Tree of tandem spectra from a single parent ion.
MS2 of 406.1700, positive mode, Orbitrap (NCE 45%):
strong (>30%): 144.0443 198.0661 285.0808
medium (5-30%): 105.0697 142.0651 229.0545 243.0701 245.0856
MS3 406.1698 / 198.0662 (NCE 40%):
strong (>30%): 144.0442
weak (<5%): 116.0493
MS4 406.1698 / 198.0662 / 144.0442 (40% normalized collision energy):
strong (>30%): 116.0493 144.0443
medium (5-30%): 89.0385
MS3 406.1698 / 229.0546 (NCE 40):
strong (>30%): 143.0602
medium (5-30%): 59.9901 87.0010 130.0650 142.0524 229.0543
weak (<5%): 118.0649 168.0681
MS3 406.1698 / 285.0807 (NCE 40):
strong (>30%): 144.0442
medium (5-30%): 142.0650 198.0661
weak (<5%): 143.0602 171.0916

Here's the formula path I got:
C22H24N5OS+, minus C11H15NO gives C11H9N4S+
C22H24N5OS+, minus C8H11N gives C14H13N4OS+
{"adduct": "[M+H]+", "formula": "C22H23N5OS", "smiles": "CCn1c(SCC(=O)NCCc2ccccc2)nnc1-c1c[nH]c2ccccc12"}
